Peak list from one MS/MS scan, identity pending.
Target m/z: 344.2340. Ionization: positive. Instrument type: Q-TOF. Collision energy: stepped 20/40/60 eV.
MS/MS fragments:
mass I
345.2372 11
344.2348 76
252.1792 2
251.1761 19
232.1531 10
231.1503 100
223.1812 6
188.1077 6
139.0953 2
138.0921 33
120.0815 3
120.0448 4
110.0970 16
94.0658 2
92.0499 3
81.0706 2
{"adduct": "[M+H]+", "formula": "C20H29N3O2", "groups": "amide; tertiary amine; benzene ring; piperidine", "smiles": "CC(C(=O)NC1CCCC1)N1CCC(C(=O)Nc2ccccc2)CC1"}
